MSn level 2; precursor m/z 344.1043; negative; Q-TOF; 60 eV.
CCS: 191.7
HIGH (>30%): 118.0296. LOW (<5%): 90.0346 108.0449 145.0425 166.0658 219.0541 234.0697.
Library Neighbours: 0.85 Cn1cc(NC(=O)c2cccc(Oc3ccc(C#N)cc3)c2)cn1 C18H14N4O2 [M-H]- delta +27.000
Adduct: [M-H]-
Formula: C20H15N3O3
Precursor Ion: C20H14N3O3-
Smiles: N#Cc1ccc(Oc2cccc(NC(=O)c3ncoc3C3CC3)c2)cc1
